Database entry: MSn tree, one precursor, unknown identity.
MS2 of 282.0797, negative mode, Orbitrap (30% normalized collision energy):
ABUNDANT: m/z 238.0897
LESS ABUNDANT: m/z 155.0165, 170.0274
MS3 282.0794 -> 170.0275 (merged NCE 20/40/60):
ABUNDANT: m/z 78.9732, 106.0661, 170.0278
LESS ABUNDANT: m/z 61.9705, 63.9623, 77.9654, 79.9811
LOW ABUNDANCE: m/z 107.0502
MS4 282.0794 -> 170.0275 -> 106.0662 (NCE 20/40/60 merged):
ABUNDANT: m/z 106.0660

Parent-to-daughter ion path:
C13H16NO4S- -(C6H8O2)-> C7H8NO2S-
Which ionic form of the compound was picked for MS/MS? [M-H]-
Elemental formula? C13H17NO4S
Predicted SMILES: Cc1ccc(S(=O)(=O)N2CCCC(C(=O)O)C2)cc1
